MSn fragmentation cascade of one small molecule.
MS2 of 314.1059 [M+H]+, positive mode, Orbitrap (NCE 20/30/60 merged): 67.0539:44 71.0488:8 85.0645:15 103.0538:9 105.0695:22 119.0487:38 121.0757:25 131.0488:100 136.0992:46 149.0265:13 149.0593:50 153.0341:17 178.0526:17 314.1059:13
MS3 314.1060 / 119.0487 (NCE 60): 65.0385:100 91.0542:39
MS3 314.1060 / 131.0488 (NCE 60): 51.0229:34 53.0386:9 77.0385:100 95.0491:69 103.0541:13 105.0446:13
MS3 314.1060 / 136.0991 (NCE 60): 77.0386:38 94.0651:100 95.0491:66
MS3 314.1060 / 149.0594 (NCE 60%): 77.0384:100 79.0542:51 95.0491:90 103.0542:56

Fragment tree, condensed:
C14H20NO5S+, minus C6H13NO4S gives C8H7O+
C14H20NO5S+, minus C5H13NO4S gives C9H7O+
C14H20NO5S+, minus C5H11NO3S gives C9H9O2+
FORMULA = C14H19NO5S
SMILES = O=C(O)c1ccc(CCNS(=O)(=O)CC2CCCO2)cc1
